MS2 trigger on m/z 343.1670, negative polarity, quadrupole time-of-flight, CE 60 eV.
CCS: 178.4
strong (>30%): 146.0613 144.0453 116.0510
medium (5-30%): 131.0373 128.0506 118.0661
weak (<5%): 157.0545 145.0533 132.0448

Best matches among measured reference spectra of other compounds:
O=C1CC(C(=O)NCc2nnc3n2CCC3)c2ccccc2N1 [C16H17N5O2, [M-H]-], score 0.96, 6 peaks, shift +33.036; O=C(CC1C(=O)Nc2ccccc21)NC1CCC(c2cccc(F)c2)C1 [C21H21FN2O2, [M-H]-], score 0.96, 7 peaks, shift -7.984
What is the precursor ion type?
[M-H]-
Q: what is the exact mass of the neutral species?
344.1736
Neutral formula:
C19H24N2O4
Product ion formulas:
146.0613 C9H8NO-, 144.0453 C9H6NO-, 131.0373 C8H5NO-, 128.0506 C9H6N-, 118.0661 C8H8N-, 116.0510 C8H6N-
Functional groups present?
ester; amide; lactam; methoxy; benzene ring
Inferred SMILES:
COC(=O)C1(NC(=O)CC2C(=O)Nc3ccccc32)CCCCCC1
Any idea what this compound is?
methyl 1-[2-(2-oxo-2,3-dihydro-1H-indol-3-yl)acetamido]cycloheptane-1-carboxylate
